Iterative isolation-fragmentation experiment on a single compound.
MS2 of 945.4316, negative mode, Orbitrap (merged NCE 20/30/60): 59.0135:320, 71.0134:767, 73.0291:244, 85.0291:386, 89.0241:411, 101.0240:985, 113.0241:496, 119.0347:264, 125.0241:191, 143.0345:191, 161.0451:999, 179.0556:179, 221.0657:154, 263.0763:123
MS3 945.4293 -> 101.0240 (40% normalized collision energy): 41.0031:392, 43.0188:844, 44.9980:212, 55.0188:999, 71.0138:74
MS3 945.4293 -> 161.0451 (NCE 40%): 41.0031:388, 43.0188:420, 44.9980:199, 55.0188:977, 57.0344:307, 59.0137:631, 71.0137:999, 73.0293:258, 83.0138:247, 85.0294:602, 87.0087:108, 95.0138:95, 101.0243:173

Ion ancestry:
C45H69O21- -(C41H64O18)-> C4H5O3-
C45H69O21- -(C39H60O16)-> C6H9O5-
{"adduct": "[M+HCOO]-", "formula": "C44H68O19", "smiles": "COC1CC(OC2CCC3(C)C(CCC4C3CCC3(C)C(C5=CC(=O)OC5)C(OC(C)=O)CC43O)C2)OC(C)C1OC1OC(COC2OC(CO)C(O)C(O)C2O)C(O)C(O)C1O", "name": "challenge-055", "main_family": "Apocynaceae"}
